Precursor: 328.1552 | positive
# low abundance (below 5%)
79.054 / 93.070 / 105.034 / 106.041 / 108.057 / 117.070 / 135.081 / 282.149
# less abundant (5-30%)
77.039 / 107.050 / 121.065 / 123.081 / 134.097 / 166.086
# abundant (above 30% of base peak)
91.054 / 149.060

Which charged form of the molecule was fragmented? [M+H]+. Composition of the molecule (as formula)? C19H21NO4. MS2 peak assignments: 149.060 C9H9O2+, 121.065 C8H9O+, 91.054 C7H7+. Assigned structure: CCC(NC(=O)c1ccc(C)c(OC)c1)(C(=O)O)c1ccccc1. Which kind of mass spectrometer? Bruker timsTOF Pro 2. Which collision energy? stepped 20/40/60 eV. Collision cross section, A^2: 177.7.
